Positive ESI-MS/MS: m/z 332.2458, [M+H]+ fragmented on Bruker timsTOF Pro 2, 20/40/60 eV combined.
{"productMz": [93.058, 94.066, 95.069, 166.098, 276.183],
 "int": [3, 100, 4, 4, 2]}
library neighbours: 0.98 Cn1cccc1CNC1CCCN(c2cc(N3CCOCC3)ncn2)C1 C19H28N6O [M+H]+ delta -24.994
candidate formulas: C15H30FN5O2 (+0.5 ppm), C18H29N5O (+4.0 ppm), C18H37NS2 (+5.4 ppm), C15H33N5OS (-6.2 ppm); 8 CHNOPSFCl formulas within 10 ppm
formula: C18H29N5O
precursor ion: C18H30N5O+
smiles: C(=O)(NCc1ccn(C)c1)Nc1cc(C(C)(C)C)nn1C(C)(C)C
